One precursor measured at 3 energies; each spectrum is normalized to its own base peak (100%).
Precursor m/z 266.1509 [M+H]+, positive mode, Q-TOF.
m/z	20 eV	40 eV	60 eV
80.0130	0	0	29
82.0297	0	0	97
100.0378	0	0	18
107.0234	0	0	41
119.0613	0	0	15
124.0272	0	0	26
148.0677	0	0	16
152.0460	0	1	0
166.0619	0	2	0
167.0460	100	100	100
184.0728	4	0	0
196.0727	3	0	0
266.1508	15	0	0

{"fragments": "167.0460 C7H7N2O3+; 124.0272 C5H4N2O2+; 107.0234 C5H3N2O+; 82.0297 C4H4NO+; 80.0130 C4H2NO+", "formula": "C13H19N3O3", "smiles": "COc1ncnc(OC)c1C(=O)N1CCC1C(C)C"}
